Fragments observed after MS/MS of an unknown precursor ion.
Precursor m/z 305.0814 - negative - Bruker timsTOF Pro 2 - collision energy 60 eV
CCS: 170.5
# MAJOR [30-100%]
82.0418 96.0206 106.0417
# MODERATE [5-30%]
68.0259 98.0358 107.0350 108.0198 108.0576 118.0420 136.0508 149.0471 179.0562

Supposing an [M-H]- ion, M works out to 305.0814 + 1.0073 = 306.0887 Da.
Of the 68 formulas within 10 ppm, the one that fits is C14H15ClN4O2 (+1.1 ppm, RDBE 9).
Subformula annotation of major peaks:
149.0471 C6H5N4O-, loss of C8H9ClO
108.0576 C5H6N3-, loss of C9H8ClNO2
106.0417 C5H4N3-, loss of C9H10ClNO2
98.0358 C3H4N3O-, loss of C11H10ClNO
96.0206 C3H2N3O-, loss of C11H12ClNO
82.0418 C3H4N3-, loss of C11H10ClNO2
68.0259 C2H2N3-, loss of C12H12ClNO2
Substructures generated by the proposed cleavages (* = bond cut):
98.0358 *OC(*)c1ncn[nH]1
96.0206 *OC(*)c1ncn[nH]1
82.0418 *C(*)c1ncn[nH]1
68.0259 *c1ncn[nH]1
The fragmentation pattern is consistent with Cc1ccc(Cl)cc1C(=O)NC1CCOC1c1ncn[nH]1, formula C14H15ClN4O2.
